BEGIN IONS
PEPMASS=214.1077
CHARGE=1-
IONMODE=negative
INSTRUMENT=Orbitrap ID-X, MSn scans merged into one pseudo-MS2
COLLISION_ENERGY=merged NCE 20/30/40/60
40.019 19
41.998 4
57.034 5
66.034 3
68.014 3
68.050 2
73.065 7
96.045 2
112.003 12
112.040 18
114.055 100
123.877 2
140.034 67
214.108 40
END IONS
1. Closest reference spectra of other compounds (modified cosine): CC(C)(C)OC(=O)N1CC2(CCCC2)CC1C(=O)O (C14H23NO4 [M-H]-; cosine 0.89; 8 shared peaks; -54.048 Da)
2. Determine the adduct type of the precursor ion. [M-H]-
3. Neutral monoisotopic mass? 215.1158
4. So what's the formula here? C10H17NO4
5. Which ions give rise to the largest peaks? 140.034 C6H6NO3-; 114.055 C5H8NO2-; 112.040 C5H6NO2-; 112.003 C4H2NO3-; 40.019 C2H2N-
6. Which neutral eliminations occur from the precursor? C5H8O2 (a Boc group, as isobutene + CO2) to 114.055
7. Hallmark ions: 41.998 = cyanate
8. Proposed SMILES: CC(C)(C)OC(=O)N1CCCC1C(=O)O
9. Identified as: N-Boc-D-proline
